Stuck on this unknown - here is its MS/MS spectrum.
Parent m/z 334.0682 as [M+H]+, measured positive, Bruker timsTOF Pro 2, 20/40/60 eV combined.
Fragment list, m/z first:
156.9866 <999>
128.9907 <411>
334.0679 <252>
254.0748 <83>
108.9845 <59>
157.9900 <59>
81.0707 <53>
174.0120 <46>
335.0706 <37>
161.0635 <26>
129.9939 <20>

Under [M+H]+, neutral M equals 334.0682 - 1.0073 = 333.0609 Da.
Mass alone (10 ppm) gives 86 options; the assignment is C14H17ClFNO3S, error +2.3 ppm, RDBE 6.
Candidate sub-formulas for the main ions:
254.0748 C13H14ClFNO+, loss of CH4O2S
174.0120 C7H6ClFNO+, loss of C7H12O2S
128.9907 C6H3ClF+, loss of C8H15NO3S
81.0707 C6H9+, loss of C8H9ClFNO3S
Observed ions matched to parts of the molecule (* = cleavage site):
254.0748 *C1CCCCC1NC(=O)c1ccc(Cl)c(F)c1
174.0120 *NC(=O)c1ccc(Cl)c(F)c1
128.9907 *c1ccc(Cl)c(F)c1
81.0707 *C1CCCCC1*
Taken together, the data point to 4-chloro-3-fluoro-N-[(1R,2R)-2-methanesulfonylcyclohexyl]benzamide (C14H17ClFNO3S; CS(=O)(=O)C1CCCCC1NC(=O)c1ccc(Cl)c(F)c1).
